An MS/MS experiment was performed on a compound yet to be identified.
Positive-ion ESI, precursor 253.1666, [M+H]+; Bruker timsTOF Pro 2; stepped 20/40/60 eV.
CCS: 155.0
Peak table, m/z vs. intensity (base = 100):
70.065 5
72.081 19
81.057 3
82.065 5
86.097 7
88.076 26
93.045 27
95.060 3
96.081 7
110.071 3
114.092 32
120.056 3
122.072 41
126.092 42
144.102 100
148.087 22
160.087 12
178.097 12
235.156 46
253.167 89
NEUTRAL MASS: 252.1586
PRECURSOR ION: C12H21N4O2+
FRAGMENTS: 235.156 C12H19N4O+, 144.102 C7H14NO2+, 126.092 C7H12NO+, 122.072 C6H8N3+, 114.092 C6H12NO+
NEUTRAL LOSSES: H2O (water) to 235.156
FORMULA: C12H20N4O2
RDBE: 5
GROUPS: alcohol; tertiary amine; aniline nitrogen; morpholine; pyrimidine
SMILES: Cc1cnc(NCC2(CO)COCCN2C)nc1
